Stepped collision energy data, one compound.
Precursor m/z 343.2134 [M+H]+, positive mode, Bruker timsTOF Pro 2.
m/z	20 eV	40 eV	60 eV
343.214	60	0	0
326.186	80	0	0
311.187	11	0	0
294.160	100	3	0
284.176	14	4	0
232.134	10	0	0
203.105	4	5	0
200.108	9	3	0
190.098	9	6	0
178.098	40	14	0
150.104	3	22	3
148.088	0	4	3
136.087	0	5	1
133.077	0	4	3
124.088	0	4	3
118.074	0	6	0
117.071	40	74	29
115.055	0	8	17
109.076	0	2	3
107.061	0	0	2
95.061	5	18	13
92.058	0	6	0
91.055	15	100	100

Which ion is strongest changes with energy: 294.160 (C18H20N3O+) at the low end, 91.055 (C7H7+) at the high end.
Q: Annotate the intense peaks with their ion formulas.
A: 326.186 C19H24N3O2+, 311.187 C18H23N4O+, 294.160 C18H20N3O+, 284.176 C17H22N3O+, 232.134 C14H18NO2+, 178.098 C9H12N3O+, 150.104 C8H12N3+, 117.071 C9H9+
Q: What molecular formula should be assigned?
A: C19H26N4O2
Q: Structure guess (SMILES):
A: COCC(Cc1ccccc1)NC1CCC(=O)NC1c1ccnn1C
